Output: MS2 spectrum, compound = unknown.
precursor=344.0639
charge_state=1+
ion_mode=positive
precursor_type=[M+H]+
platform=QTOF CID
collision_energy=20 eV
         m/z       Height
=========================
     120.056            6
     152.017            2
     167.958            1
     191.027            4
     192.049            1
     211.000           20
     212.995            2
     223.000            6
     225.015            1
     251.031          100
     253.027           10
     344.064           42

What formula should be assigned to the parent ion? C15H14N5OS2+
Product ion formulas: 251.031 C11H11N2OS2+, 223.000 C9H7N2OS2+, 211.000 C8H7N2OS2+, 191.027 C9H7N2OS+, 120.056 C6H6N3+
What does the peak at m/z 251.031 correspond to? C11H11N2OS2+
Which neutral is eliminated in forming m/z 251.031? C4H3N3
Give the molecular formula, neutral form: C15H13N5OS2
How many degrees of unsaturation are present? 12
2D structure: C=CCn1c(SCCn2cc(C#N)cn2)nc2ccsc2c1=O
